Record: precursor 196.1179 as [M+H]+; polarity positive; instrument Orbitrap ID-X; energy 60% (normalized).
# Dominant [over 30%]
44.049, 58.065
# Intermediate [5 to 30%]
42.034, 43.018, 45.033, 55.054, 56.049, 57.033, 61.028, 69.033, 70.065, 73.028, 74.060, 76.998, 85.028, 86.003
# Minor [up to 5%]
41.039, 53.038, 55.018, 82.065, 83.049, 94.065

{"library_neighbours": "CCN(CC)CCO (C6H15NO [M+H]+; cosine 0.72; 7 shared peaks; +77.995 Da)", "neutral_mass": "195.1107", "formula": "C7H17NO5", "fragments": "74.060 C3H8NO+, 69.033 C4H5O+, 61.028 C2H5O2+, 58.065 C3H8N+, 57.033 C3H5O+, 45.033 C2H5O+, 44.049 C2H6N+, 43.018 C2H3O+", "rdbe": "0", "class": "Organooxygen compounds / Carbohydrates and carbohydrate conjugates", "name": "meglumine", "smiles": "CNCC(O)C(O)C(O)C(O)CO"}
